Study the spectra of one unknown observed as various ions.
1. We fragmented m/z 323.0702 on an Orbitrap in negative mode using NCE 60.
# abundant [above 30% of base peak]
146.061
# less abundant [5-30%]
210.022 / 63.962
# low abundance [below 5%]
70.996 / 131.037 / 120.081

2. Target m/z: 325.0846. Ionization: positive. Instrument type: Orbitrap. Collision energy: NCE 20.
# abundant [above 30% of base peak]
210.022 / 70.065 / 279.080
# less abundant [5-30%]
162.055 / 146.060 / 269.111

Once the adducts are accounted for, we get 324.0775 from 323.0702 as [M-H]-; 324.0773 from 325.0846 as [M+H]+.
Proposed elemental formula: C14H16N2O5S
Determine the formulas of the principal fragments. from the [M-H]- precursor, 210.022 C9H8NO3S-, 146.061 C9H8NO-, 63.962 O2S-
Structure, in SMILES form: CN1C(=O)Cc2cc(S(=O)(=O)N3CCCC3C(=O)O)ccc21
